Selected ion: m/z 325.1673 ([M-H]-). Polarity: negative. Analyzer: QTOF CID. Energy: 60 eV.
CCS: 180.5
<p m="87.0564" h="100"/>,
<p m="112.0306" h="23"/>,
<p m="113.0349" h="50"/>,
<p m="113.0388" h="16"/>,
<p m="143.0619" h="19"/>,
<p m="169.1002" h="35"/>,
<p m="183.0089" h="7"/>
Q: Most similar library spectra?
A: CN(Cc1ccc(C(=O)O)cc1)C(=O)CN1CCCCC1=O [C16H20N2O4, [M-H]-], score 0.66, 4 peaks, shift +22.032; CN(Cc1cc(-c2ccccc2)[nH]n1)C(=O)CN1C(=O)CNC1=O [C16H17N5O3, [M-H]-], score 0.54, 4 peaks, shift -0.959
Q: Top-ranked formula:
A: C18H22N4O2
Q: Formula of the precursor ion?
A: C18H21N4O2-
Q: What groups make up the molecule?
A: amide; lactam; benzene ring; pyrazole
Q: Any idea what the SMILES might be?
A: CN(Cc1cc(-c2ccccc2)[nH]n1)C(=O)CN1CCCCC1=O
